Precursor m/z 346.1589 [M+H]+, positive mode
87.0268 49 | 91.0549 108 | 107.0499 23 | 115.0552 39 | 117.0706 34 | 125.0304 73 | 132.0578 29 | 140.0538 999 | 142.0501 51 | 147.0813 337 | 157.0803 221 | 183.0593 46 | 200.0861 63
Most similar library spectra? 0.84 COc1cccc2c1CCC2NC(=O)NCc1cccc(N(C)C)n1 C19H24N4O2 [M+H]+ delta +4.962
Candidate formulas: C18H23N3O2S (+1.5 ppm), C15H22ClF2N5 (-4.5 ppm), C12H26Cl2FN5O (+5.2 ppm), C15H27N3O2S2 (-8.2 ppm), C14H27Cl2F2N3 (-9.8 ppm); 58 CHNOPSFCl formulas within 10 ppm
Identify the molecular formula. C18H23N3O2S
What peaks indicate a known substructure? 91.0549 = benzyl/tropylium
Predicted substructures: methoxy; urea; benzene ring; thiazole
Propose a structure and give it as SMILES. CCc1cnc(C(C)NC(=O)NC2CCc3c(OC)cccc32)s1
Instrument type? Bruker timsTOF Pro 2
Energy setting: 20/40/60 eV combined
Collision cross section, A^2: 184.0
